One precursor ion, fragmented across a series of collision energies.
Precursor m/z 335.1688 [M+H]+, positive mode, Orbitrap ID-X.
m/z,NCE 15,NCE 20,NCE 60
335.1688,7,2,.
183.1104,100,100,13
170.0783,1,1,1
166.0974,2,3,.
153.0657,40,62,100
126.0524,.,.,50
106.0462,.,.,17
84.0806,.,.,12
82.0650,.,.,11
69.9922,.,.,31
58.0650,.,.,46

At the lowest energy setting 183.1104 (C7H14F3N2+) is the base peak; at the highest, 153.0657 (C7H9N2O2+) is.
FORMULA: C14H21F3N4O2
SMILES: CC(C)c1cc(NC(=O)N2CCN(CC(F)(F)F)C(C)C2)no1
